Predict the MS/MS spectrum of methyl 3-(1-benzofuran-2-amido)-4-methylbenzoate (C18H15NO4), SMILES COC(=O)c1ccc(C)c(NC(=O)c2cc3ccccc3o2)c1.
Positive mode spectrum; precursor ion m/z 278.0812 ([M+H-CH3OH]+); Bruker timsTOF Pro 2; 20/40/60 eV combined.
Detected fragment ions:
m/z	norm. int. (%)
278.0815	100
145.0291	93
89.0390	50
250.0866	29
131.0503	16
222.0920	10
207.0696	9
249.0794	9
77.0388	9
235.0627	6
194.0970	6
152.0629	4
204.0812	4
232.0747	3
165.0711	3
79.0548	3
178.0778	3
104.0504	3
Collision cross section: 164.4
